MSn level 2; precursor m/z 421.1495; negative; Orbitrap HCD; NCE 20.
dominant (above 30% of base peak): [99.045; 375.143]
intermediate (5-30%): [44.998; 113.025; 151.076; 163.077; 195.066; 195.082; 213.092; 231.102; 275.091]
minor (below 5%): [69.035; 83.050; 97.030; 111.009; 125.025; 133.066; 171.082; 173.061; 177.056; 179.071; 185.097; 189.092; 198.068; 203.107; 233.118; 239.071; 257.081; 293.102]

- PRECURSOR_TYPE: [M+HCOO]-
- Calc. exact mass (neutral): 376.1522
- Possible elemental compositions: C18H30Cl2N2S (+1.7 ppm), C14H17FN10O2 (-1.9 ppm), C20H24O7 (-2.4 ppm), C11H26FN4O7P (-2.7 ppm), C15H26FN4O2PS (+3.9 ppm); 55 CHNOPSFCl formulas within 5 ppm
- Based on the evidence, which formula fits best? C20H24O7
- Precursor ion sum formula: C21H25O9-
- Neutral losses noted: CH2O2 (formic acid from the adduct) to 375.143
- Predicted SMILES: O=C(OC1C(=C)C(=O)CC2OC2(C)CC2OC(=O)C(=C)C2C1O)C(C)=CC
